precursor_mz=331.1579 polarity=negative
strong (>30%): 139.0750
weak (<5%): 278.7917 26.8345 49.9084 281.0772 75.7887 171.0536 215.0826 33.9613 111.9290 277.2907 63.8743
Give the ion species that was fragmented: [M-H]-. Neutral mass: 332.1649. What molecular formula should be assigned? C17H21FN4O2. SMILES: C(Cc1cc(NC(=O)NC2CC2c2ccc(F)cc2)n(C)n1)OC. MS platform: Bruker timsTOF Pro 2. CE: 60 eV. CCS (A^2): 201.2.
